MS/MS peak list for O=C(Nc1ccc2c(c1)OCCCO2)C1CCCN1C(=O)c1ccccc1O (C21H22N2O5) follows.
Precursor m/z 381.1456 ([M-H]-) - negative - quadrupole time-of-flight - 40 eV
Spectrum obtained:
S above 30% of base peak:
192.0674 [C10H10NO3-], 261.1245 [C14H17N2O3-]
M 5-30%:
108.0456 [C6H6NO-], 114.0561, 134.0618 [C8H8NO-], 144.0457 [C9H6NO-], 164.0721 [C9H10NO2-], 174.0563 [C10H8NO2-], 190.0873 [C11H12NO2-], 205.0979 [C11H13N2O2-], 217.0988 [C12H13N2O2-], 231.1131 [C13H15N2O2-], 233.0931 [C12H13N2O3-]
W below 5%:
120.0455 [C7H6NO-], 147.0321, 172.0767 [C11H10NO-], 190.0507 [C10H8NO3-], 243.1149 [C14H15N2O2-], 259.1080 [C14H15N2O3-], 284.0930
Collision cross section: 196.6
